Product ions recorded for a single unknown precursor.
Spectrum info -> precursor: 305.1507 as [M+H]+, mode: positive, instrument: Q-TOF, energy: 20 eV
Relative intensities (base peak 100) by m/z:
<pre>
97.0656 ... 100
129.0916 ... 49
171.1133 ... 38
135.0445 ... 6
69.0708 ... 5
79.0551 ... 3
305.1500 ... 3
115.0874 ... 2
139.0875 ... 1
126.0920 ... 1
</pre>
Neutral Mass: 304.1423
Precursor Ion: C16H21N2O4+
Fragments: 171.1133 C8H15N2O2+; 129.0916 C7H13O2+; 97.0656 C6H9O+; 79.0551 C6H7+; 69.0708 C5H9+
Formula: C16H20N2O4
Groups: phenol, methoxy, benzene ring
Smiles: COCC1(c2noc(-c3cccc(C)c3O)n2)CCCCO1
